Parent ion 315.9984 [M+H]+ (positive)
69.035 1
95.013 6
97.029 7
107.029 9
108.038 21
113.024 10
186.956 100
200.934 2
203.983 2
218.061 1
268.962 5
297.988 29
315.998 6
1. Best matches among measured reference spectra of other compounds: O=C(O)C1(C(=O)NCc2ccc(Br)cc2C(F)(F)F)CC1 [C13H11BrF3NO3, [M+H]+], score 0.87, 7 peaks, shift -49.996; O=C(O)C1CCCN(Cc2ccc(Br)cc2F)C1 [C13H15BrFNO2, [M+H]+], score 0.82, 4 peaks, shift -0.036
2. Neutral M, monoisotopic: 314.9906
3. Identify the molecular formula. C12H11BrFNO3
4. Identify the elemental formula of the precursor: C12H12BrFNO3+
5. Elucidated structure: O=C(O)C1(C(=O)NCc2cc(F)ccc2Br)CC1
6. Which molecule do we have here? 1-{[(2-bromo-5-fluorophenyl)methyl]carbamoyl}cyclopropane-1-carboxylic acid
7. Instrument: Bruker timsTOF Pro 2
8. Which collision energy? 20/40/60 eV combined
9. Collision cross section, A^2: 158.1
